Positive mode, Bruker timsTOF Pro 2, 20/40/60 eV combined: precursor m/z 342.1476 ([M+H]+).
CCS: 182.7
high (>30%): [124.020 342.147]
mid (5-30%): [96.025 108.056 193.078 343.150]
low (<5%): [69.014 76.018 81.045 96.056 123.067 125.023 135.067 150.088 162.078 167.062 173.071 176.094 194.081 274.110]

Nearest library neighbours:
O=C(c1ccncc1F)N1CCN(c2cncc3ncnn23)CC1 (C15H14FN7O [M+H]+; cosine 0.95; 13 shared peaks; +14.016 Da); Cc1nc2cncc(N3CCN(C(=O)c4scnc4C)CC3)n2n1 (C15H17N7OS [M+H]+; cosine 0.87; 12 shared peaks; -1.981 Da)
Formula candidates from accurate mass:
C16H16FN7O (+0.8 ppm), C15H20FN3O5 (+4.8 ppm), C11H25ClN5O3P (+5.8 ppm), C12H21F6NO3 (-6.6 ppm), C12H22ClF2N5O2 (-7.9 ppm); 54 CHNOPSFCl formulas within 10 ppm
Molecular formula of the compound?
C16H16FN7O
What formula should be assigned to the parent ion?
C16H17FN7O+
Label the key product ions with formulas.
193.078 C10H10FN2O+, 167.062 C8H8FN2O+, 135.067 C6H7N4+, 124.020 C6H3FNO+, 96.025 C5H3FN+, 81.045 C4H5N2+
Substructures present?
amide, pyridine, piperazine, aryl fluoride
Give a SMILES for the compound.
Cc1nc2cncc(N3CCN(C(=O)c4ccncc4F)CC3)n2n1
Proposed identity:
1-(3-fluoropyridine-4-carbonyl)-4-{2-methyl-[1,2,4]triazolo[1,5-a]pyrazin-5-yl}piperazine
